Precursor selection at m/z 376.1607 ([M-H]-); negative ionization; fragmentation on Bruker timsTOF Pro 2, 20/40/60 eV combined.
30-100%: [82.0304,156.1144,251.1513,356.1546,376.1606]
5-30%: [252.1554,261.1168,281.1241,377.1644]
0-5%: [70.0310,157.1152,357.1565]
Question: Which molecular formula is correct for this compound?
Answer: C15H22F3N5O3
Question: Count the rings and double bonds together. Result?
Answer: 6
Question: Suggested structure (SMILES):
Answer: Cc1cc(CN2CCN(C(C)C(=O)NC(=O)NCC(F)(F)F)CC2)no1
Question: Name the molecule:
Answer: 1-(2-{4-[(5-methyl-1,2-oxazol-3-yl)methyl]piperazin-1-yl}propanoyl)-3-(2,2,2-trifluoroethyl)urea
